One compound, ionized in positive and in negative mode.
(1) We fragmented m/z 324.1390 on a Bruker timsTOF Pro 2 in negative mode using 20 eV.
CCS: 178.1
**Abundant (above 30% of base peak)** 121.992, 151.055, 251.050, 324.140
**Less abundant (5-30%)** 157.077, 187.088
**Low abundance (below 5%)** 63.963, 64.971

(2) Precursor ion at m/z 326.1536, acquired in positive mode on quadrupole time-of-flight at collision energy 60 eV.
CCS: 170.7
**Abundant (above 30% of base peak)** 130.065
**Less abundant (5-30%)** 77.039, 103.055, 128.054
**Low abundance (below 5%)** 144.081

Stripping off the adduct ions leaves 325.1463 from 324.1390 as [M-H]-, 325.1463 from 326.1536 as [M+H]+.
formula: C15H23N3O3S
fragments: from the [M+H]+ precursor, 130.065 C9H8N+, 77.039 C6H5+
smiles: CC(C)N(C)S(=O)(=O)NC(CO)Cc1c[nH]c2ccccc12
